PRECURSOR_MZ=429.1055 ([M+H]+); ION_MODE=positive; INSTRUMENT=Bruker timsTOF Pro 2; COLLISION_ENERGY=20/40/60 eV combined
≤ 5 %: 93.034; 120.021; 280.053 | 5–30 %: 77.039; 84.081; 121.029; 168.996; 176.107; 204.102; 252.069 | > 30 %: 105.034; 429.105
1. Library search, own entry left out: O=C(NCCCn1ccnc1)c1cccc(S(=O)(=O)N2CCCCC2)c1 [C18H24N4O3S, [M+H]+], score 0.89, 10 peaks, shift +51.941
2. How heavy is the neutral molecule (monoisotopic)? 428.0977
3. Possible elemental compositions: C18H21ClN2O8 (-1.0 ppm), C20H20N4O3S2 (+1.3 ppm), C13H19ClF2N6O6 (-9.4 ppm); 286 CHNOPSFCl formulas within 10 ppm
4. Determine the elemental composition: C20H20N4O3S2
5. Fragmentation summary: 252.069 C12H14NO3S+, 168.996 C7H5O3S+, 105.034 C7H5O+
6. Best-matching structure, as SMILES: O=C(Nc1nc(-c2ccccn2)cs1)c1cccc(S(=O)(=O)N2CCCCC2)c1
